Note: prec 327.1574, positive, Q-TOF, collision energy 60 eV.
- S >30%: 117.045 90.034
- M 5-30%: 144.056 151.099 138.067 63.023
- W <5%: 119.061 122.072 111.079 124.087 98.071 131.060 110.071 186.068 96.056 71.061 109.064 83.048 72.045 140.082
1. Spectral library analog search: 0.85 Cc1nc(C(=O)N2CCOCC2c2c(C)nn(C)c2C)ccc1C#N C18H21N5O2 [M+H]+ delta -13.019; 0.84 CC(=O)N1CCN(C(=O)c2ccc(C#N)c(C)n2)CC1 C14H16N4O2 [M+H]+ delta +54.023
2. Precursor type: [M+H]+
3. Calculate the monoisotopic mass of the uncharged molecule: 326.1491
4. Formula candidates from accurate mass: C14H31O2PS2 (-0.6 ppm), C14H27ClO6 (+1.6 ppm), C16H18N6O2 (+3.1 ppm), C14H28FO3PS (+6.3 ppm), C11H16F2N10 (-8.0 ppm); 47 CHNOPSFCl formulas within 10 ppm
5. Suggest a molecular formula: C16H18N6O2
6. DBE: 11
7. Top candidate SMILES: C1C(c2nc(CC)n[nH]2)OCCN1C(=O)c1ccc(C#N)c(C)n1
8. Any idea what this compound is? 6-[2-(3-ethyl-1H-1,2,4-triazol-5-yl)morpholine-4-carbonyl]-2-methylpyridine-3-carbonitrile
